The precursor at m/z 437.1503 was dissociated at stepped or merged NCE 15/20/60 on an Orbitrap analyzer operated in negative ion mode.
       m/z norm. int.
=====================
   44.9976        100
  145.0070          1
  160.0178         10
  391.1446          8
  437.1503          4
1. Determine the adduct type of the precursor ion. [M+HCOO]-
2. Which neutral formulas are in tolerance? C18H24N4O4S (+0.7 ppm), C11H21F5N8S (-2.3 ppm), C20H31Cl2FS (+3.4 ppm), C20H25ClN2O4 (+4.6 ppm); 66 CHNOPSFCl formulas within 5 ppm
3. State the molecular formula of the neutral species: C18H24N4O4S
4. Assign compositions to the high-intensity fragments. 391.1446 C18H23N4O4S-
5. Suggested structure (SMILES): COc1cccc(CNC(=O)C2CCN(S(=O)(=O)c3cn(C)cn3)CC2)c1
6. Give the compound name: N-[(3-METHOXYPHENYL)METHYL]-1-[(1-METHYL-1H-IMIDAZOL-4-YL)SULFONYL]PIPERIDINE-4-CARBOXAMIDE
